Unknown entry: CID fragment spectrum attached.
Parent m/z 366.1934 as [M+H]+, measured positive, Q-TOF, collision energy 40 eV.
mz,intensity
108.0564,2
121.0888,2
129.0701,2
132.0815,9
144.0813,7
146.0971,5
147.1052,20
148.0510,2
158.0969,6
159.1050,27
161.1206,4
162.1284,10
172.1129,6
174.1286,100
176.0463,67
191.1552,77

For [M+H]+ the neutral molecule weighs 366.1934 - 1.0073 = 365.1861.
We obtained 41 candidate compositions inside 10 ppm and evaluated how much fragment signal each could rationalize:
C17H24FN5O3 -0.5 ppm, 100%
C18H28N3O3P -1.9 ppm, 99%
C19H28ClN3O2 -2.4 ppm, 99%
C20H23N5O2 +2.6 ppm, 99%
Equal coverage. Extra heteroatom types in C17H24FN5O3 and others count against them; C20H23N5O2 stands (+2.6 ppm, RDBE 12).
Diagnostic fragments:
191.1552 C12H19N2+, loss of C8H5N3O2
176.0463 C8H6N3O2+, loss of C12H18N2
174.1286 C12H16N+, loss of C8H8N4O2
162.1284 C11H16N+, loss of C9H8N4O2
159.1050 C11H13N+, loss of C9H11N4O2
147.1052 C10H13N+, loss of C10H11N4O2
132.0815 C9H10N+, loss of C11H14N4O2
Structural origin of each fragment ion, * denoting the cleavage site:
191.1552 *N1CCCC1c1cccc(N(C)C)c1
176.0463 *C(=O)c1cnc2c(cnn2C)c1O
174.1286 *CCCC(*)c1cccc(N(C)C)c1
162.1284 *CCC(*)c1cccc(N(C)C)c1
Name: 5-{2-[3-(dimethylamino)phenyl]pyrrolidine-1-carbonyl}-1-methyl-1H-pyrazolo[3,4-b]pyridin-4-ol; Formula: C20H23N5O2; SMILES: CN(C)c1cccc(C2CCCN2C(=O)c2cnc3c(cnn3C)c2O)c1
